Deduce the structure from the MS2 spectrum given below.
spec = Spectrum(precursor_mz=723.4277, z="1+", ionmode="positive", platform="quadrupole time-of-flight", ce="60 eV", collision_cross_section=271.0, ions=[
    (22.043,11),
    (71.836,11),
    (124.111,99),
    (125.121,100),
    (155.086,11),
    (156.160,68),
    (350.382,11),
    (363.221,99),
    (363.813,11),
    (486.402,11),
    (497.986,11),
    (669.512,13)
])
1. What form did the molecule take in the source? [2M+H]+
2. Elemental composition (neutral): C18H27N5O3
3. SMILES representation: Cc1cc(CNC(=O)N2CCCC(C)(C(=O)O)C2)nc(N2CCCC2)n1
